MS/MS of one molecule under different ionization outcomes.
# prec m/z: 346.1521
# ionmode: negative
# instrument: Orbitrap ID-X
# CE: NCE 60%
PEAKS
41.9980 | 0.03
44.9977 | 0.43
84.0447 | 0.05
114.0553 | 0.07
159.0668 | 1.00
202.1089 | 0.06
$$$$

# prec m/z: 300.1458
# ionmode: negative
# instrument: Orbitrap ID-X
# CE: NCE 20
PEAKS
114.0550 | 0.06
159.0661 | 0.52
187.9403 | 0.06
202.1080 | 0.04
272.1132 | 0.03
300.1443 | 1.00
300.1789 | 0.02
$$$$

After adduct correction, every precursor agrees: 301.1539 from 346.1521 as [M+HCOO]-; 301.1531 from 300.1458 as [M-H]-.
Formula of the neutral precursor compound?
C15H19N5O2
Fragment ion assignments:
from the [M+HCOO]- precursor, 41.9980 CNO-
Annotation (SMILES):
O=C(NCCNc1cc(-n2cccc2)ncn1)C1CCCO1
